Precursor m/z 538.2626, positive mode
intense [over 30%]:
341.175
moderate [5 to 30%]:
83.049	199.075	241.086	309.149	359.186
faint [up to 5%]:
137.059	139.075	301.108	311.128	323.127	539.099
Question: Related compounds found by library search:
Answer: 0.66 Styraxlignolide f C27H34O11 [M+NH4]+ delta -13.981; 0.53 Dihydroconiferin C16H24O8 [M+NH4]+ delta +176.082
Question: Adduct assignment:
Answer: [M+NH4]+
Question: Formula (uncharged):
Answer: C27H36O10
Question: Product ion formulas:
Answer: 359.186 C21H27O5+; 341.175 C21H25O4+; 311.128 C19H19O4+; 309.149 C20H21O3+; 83.049 C5H7O+
Question: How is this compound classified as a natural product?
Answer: Shikimates and Phenylpropanoids > Diarylheptanoids
Question: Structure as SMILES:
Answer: COc1c2cc(c(OC3OC(CO)C(O)C(O)C3O)c1OC)CCCCC(O)CCc1ccc(O)c-2c1
Question: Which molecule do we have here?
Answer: Myricanol-15-glucoside
Question: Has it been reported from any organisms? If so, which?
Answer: Morella rubra, Morella nana, Morella arborea
Question: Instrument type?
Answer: Orbitrap ID-X
Question: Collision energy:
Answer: NCE 20
